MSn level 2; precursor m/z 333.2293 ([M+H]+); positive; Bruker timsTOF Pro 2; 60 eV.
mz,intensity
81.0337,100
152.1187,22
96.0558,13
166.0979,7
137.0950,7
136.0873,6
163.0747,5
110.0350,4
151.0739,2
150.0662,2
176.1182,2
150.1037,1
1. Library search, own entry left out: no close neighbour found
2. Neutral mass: 332.2212
3. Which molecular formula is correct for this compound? C18H28N4O2
4. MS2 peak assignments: 166.0979 C8H12N3O+; 136.0873 C7H10N3+; 81.0337 C5H5O+
5. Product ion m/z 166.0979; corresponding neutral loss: C10H17NO
6. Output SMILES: C(c1ccoc1)N(C)C(=O)Nc1cc(C(C)(C)C)nn1C(C)(C)C
